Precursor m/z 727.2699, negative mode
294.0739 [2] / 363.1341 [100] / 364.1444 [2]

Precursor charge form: [2M-H]-
Q: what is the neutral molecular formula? C19H19F3N2O2
What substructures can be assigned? amide, phenol, tertiary amine, benzene ring, piperazine, trifluoromethyl
Structural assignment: O=C(c1ccccc1O)N1CCN(Cc2ccc(C(F)(F)F)cc2)CC1
Known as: 2-(4-{[4-(trifluoromethyl)phenyl]methyl}piperazine-1-carbonyl)phenol
Instrument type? Bruker timsTOF Pro 2
Energy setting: 20/40/60 eV combined
Collision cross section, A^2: 264.4
